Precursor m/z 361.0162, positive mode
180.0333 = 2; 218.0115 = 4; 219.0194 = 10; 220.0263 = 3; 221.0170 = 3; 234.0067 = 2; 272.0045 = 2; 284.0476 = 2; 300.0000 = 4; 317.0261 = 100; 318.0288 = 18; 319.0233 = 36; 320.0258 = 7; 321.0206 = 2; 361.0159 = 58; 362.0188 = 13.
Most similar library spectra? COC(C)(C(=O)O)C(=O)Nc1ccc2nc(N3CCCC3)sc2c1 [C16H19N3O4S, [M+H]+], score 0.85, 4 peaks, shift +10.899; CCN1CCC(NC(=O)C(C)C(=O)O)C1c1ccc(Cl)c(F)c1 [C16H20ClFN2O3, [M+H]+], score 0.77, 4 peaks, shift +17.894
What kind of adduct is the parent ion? [M+H]+
Composition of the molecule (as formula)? C15H9ClN4O3S
What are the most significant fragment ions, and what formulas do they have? 317.0261 C14H10ClN4OS+
Q: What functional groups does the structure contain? pyridine, thiophene, pyrimidine, aryl chloride
Suggested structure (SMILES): O=c1oc(-c2cccs2)nn1Cc1cc(=O)n2cc(Cl)ccc2n1
Which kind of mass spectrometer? Bruker timsTOF Pro 2
CE: 20 eV
CCS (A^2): 180.1
